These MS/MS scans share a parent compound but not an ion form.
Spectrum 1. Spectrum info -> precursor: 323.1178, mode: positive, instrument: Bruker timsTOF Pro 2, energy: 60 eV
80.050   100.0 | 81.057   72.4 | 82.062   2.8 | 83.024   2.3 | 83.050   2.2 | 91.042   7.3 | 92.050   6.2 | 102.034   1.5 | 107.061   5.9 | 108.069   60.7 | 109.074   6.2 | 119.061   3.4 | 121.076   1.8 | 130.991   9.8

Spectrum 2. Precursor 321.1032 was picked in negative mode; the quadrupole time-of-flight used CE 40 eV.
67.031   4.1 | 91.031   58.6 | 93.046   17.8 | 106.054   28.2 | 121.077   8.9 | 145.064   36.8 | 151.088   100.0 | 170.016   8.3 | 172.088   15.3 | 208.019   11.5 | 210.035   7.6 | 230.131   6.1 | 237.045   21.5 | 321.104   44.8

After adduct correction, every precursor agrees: 322.1105 from 323.1178 as [M+H]+, 322.1105 from 321.1032 as [M-H]-.
Q: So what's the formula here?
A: C14H18N4O3S
Q: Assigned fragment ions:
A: from the [M+H]+ precursor, 130.991 C3H3N2O2S+, 108.069 C6H8N2+, 92.050 C6H6N+, 91.042 C6H5N+, 80.050 C5H6N+
Q: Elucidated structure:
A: c1c(S(=O)(=O)Nc2cccc(C)n2)cnn1C1CCOCC1
